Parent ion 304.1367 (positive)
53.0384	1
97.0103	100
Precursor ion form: [M+H]+
Neutral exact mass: 303.1293
Identify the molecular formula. C17H21NO2S
Assign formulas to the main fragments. 97.0103 C5H5S+
Identify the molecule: N-(tetrahydro-2-furanylmethyl)-N-[4-(2-thienylmethoxy)benzyl]amine
Resolved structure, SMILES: c1csc(COc2ccc(CNCC3CCCO3)cc2)c1
Instrument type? Orbitrap ID-X
Collision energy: NCE 60%
